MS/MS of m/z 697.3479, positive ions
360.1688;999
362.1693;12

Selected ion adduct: [2M+Na]+
Best-fit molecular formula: C20H23N3O2
Formula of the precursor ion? C40H46N6NaO4+
Which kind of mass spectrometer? Bruker timsTOF Pro 2
CE: 40 eV
Collision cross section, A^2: 270.6
